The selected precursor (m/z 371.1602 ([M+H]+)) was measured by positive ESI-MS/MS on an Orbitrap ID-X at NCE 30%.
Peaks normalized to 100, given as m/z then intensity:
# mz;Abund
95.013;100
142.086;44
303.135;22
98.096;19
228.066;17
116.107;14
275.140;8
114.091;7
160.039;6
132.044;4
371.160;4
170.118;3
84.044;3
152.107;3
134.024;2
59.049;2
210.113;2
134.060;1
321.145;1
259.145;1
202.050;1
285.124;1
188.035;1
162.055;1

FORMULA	C20H22N2O5
SMILES	CC1CN(C(=O)C2CN(C(=O)c3ccco3)c3ccccc3O2)CC(C)O1
